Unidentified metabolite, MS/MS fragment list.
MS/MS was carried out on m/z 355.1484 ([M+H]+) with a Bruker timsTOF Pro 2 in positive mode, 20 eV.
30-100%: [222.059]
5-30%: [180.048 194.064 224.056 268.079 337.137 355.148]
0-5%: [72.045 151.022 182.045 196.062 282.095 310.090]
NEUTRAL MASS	354.1402
PRECURSOR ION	C20H23N2O2S+
FORMULA	C20H22N2O2S
GROUPS	amide, thioether, benzene ring
SMILES	CN(C)C(=O)CSc1ccccc1C(=O)Nc1ccc2c(c1)CCC2
